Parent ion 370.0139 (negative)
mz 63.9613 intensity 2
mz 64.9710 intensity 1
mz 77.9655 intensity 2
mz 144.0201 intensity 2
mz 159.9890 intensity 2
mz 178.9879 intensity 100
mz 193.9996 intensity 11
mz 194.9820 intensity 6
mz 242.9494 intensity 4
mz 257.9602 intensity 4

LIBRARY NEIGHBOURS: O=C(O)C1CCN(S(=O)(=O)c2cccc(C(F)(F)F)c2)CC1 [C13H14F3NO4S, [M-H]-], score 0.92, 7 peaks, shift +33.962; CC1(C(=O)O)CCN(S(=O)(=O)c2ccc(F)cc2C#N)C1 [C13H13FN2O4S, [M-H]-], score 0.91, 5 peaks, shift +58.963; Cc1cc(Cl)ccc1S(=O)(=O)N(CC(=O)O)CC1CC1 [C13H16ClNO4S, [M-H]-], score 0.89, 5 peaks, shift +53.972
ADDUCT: [M-H]-
FORMULA: C13H13ClF3NO4S
GROUPS: carboxylic acid; sulfonamide; benzene ring; piperidine; trifluoromethyl; aryl chloride
SMILES: O=C(O)C1CCN(S(=O)(=O)c2ccc(Cl)c(C(F)(F)F)c2)CC1
NAME: 1-[4-chloro-3-(trifluoromethyl)benzenesulfonyl]piperidine-4-carboxylic acid
INSTRUMENT: Bruker timsTOF Pro 2
COLLISION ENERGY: 60 eV
CCS: 176.6
